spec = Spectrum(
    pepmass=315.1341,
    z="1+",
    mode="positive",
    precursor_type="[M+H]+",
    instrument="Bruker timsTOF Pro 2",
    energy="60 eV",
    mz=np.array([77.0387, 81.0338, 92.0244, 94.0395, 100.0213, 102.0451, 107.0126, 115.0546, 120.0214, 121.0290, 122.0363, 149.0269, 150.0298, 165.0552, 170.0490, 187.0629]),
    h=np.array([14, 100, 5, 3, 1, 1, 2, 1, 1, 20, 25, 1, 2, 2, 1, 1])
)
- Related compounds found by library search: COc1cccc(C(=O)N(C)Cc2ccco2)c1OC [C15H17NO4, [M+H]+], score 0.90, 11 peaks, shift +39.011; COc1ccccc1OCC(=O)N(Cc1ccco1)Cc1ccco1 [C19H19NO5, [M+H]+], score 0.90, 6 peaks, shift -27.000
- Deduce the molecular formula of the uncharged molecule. C17H18N2O4
- Assign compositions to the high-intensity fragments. 122.0363 C7H6O2+; 121.0290 C7H5O2+; 81.0338 C5H5O+
- Candidate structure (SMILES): COc1cccc(C(=O)N(CCC#N)Cc2ccco2)c1OC
